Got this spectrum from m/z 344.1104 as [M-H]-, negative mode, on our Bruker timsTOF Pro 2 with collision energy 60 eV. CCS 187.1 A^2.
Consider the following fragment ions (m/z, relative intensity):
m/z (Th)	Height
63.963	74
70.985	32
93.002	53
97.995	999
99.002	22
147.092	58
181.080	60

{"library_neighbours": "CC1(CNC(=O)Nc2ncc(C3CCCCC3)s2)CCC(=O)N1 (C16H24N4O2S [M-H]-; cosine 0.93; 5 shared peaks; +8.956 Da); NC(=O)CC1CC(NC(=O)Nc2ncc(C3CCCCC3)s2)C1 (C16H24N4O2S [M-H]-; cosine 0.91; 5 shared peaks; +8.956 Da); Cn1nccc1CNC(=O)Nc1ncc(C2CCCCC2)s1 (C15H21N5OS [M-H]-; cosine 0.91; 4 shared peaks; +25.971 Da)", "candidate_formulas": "C14H23N3O3S2 (-1.2 ppm), C14H18ClF2N5O (+2.6 ppm), C10H23N3O8S (-8.4 ppm); 66 CHNOPSFCl formulas within 10 ppm", "formula": "C14H23N3O3S2", "precursor_ion": "C14H22N3O3S2-", "fragments": "181.080 C9H13N2S-; 97.995 C3H2N2S-; 63.963 O2S-", "groups": "sulfone, urea, thiazole", "smiles": "CCS(=O)(=O)CCNC(=O)Nc1ncc(C2CCCCC2)s1", "name": "1-(5-cyclohexyl-1,3-thiazol-2-yl)-3-[2-(ethanesulfonyl)ethyl]urea"}
